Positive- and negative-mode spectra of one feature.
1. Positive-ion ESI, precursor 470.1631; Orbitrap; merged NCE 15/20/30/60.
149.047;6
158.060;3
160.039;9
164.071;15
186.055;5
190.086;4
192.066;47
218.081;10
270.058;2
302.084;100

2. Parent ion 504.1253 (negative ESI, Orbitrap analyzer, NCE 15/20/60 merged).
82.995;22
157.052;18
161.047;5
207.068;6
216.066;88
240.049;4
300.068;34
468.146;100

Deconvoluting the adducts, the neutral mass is 469.1558 from 470.1631 as [M+H]+; 469.1559 from 504.1253 as [M+Cl]-.
1. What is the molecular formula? C25H27NO6S
2. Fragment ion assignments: from the [M+H]+ precursor, 302.084 C16H16NO3S+; 218.081 C12H12NO3+; 192.066 C10H10NO3+; 164.071 C9H10NO2+; 160.039 C9H6NO2+
3. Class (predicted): Organoheterocyclic compounds > Quinolines and derivatives > Phenylquinolines
4. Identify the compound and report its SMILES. COC(=O)C1=C(C)NC2=C(C(=O)CC(c3cccs3)C2)C1c1ccc(OC)c(OC)c1OC
